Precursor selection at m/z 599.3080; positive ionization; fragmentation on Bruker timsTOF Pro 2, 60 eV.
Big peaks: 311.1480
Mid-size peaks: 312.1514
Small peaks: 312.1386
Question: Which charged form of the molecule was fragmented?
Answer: [2M+Na]+
Question: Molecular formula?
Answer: C15H20N4O2
Question: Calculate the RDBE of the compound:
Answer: 8
